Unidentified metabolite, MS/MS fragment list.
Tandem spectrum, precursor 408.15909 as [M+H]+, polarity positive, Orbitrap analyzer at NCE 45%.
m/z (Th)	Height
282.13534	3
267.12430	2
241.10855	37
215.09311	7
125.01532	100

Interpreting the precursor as [M+H]+ gives M = 408.15909 - 1.0073, i.e. 407.1518 Da.
Of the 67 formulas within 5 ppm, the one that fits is C22H22ClN5O (+1.3 ppm, RDBE 14).
Identify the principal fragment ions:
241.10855 C13H13N4O+, loss of C9H10ClN
215.09311 C11H11N4O+, loss of C11H12ClN
125.01532 C7H6Cl+, loss of C15H17N5O; chlorobenzyl
Cleaved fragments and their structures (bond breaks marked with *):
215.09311 *N(*)c1ncnc2c1oc1nc(C)cc(C)c12
125.01532 *Cc1ccc(Cl)cc1
What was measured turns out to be Cc1cc(C)c2c(n1)oc1c(N3CCN(Cc4ccc(Cl)cc4)CC3)ncnc12, i.e. C22H22ClN5O.
